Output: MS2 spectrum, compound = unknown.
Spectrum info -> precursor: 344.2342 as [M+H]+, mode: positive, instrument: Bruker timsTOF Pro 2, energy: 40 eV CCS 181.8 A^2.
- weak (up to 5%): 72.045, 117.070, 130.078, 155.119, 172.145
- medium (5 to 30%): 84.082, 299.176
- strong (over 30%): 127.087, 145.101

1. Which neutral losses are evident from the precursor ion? C2H7N (dimethylamine or ethylamine) to 299.176
2. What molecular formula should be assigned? C20H29N3O2
3. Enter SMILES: CN(C)C(=O)NC1CCCN(C(=O)Cc2ccc3c(c2)CCCC3)C1
